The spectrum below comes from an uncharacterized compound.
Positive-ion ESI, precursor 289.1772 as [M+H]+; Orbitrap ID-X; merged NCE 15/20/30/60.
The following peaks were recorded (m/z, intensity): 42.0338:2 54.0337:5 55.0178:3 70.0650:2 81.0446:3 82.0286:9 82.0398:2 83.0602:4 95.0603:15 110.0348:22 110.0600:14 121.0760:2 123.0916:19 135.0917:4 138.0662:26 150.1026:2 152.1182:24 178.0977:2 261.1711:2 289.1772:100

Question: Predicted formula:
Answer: C14H20N6O
Question: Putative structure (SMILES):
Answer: CCn1cc(CC(=O)N2CCCC(c3ncc[nH]3)C2)nn1
